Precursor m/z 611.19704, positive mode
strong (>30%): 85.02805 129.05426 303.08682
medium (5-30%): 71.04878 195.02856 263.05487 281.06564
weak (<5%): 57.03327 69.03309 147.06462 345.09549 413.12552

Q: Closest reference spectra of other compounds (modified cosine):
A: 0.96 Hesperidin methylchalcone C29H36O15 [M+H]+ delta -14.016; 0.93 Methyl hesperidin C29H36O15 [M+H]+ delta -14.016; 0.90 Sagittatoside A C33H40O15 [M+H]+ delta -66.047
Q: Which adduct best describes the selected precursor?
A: [M+H]+
Q: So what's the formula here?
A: C28H34O15
Q: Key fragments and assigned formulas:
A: 303.08682 C16H15O6+, 195.02856 C9H7O5+, 129.05426 C6H9O3+, 85.02805 C4H5O2+, 71.04878 C4H7O+
Q: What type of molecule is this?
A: Flavonoid glycosides
Q: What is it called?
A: hesperidin
Q: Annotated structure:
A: COc1ccc(C2CC(=O)c3c(O)cc(OC4OC(COC5OC(C)C(O)C(O)C5O)C(O)C(O)C4O)cc3O2)cc1O
Q: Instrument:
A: Orbitrap ID-X
Q: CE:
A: NCE 20%
